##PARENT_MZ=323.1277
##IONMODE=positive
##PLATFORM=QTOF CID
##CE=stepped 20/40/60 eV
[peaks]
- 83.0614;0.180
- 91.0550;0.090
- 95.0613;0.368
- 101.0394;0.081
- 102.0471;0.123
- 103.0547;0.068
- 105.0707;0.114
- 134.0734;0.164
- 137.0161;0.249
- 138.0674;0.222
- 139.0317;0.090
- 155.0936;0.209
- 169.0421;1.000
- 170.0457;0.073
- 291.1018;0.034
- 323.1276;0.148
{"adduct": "[M+H]+", "formula": "C15H19ClN4O2", "groups": "methoxy; urea; benzene ring; pyrazole; aryl chloride", "smiles": "C(NC(=O)NC(COC)c1ccc(Cl)cc1)c1ccnn1C", "name": "1-[1-(4-chlorophenyl)-2-methoxyethyl]-3-[(1-methyl-1H-pyrazol-5-yl)methyl]urea"}
